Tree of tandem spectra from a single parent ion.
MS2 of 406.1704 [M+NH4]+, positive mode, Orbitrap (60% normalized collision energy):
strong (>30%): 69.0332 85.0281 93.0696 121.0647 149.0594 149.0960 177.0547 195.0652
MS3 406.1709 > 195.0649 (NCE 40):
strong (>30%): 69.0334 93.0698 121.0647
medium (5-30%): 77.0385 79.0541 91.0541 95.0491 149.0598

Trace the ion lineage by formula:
C17H28NO10+ -(C7H17NO6)-> C10H11O4+
formula: C17H24O10
np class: Terpenoids; Monoterpenoids
smiles: COC(=O)C1=COC(OC2OC(CO)C(O)C(O)C2O)C2C(C)CC(=O)C12
name: Verbenalin
main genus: Verbena
